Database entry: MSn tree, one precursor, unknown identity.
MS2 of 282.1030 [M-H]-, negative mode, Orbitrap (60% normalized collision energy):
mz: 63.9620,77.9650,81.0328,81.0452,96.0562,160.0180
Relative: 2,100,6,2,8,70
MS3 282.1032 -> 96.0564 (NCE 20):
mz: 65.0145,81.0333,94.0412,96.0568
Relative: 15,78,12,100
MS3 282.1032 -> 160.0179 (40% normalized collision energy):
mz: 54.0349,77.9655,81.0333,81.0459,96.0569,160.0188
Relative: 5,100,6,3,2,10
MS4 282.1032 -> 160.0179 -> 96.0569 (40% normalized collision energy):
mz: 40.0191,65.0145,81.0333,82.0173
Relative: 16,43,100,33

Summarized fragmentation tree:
C11H16N5O2S- -(C7H10N2)-> C4H6N3O2S-
formula: C11H17N5O2S
smiles: Cc1nn(C)c(C)c1CNS(=O)(=O)c1ccnn1C
